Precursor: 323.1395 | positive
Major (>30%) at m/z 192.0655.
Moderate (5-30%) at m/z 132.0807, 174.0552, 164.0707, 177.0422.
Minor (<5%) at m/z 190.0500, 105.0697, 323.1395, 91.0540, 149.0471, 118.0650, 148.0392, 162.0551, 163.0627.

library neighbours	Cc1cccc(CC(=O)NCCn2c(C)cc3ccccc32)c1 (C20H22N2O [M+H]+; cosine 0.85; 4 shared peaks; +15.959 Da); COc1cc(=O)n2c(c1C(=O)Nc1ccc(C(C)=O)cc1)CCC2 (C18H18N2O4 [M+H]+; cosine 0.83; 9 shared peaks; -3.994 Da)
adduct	[M+H]+
formula	C19H18N2O3
precursor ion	C19H19N2O3+
fragments	192.0655 C10H10NO3+; 190.0500 C10H8NO3+; 177.0422 C9H7NO3+; 174.0552 C10H8NO2+; 164.0707 C9H10NO2+; 132.0807 C9H10N+; 105.0697 C8H9+
diagnostic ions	91.0540 = benzyl/tropylium
smiles	COc1ccc2c(c1OC)C(=O)N1N=C(c3ccc(C)cc3)CC21
instrument	Orbitrap ID-X
collision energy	NCE 45
